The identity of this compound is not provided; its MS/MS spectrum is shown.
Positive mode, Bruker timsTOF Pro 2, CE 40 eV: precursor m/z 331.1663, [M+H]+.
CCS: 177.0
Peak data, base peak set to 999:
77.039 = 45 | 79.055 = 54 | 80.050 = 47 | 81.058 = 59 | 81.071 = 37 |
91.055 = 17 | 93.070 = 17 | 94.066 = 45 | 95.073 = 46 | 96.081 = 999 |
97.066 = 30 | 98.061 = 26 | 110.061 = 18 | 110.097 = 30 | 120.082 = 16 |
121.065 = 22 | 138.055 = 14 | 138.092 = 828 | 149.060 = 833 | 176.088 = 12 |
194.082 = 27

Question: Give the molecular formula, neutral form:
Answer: C18H22N2O4
Question: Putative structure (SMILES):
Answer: Cc1noc(C)c1C(C)(C)NC(=O)Cc1ccc2c(c1)OCCO2
